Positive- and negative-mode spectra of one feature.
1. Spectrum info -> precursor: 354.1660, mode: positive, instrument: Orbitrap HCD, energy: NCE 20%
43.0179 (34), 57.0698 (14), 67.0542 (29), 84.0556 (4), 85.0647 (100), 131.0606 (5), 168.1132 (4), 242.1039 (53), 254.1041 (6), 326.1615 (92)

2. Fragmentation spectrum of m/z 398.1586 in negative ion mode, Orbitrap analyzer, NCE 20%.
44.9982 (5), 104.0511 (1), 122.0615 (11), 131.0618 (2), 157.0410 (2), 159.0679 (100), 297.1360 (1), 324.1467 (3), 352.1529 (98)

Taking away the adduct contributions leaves 353.1587 from 354.1660 as [M+H]+; 353.1604 from 398.1586 as [M+HCOO]-.
Q: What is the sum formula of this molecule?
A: C17H19N7O2
Q: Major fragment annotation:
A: from the [M+H]+ precursor, 131.0606 C8H7N2+, 85.0647 C5H9O+, 67.0542 C5H7+, 57.0698 C4H9+, 43.0179 C2H3O+
Q: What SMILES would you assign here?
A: O=C(Cc1ccc(-n2cnnn2)cc1)Nc1cnn(CC2CCCO2)c1
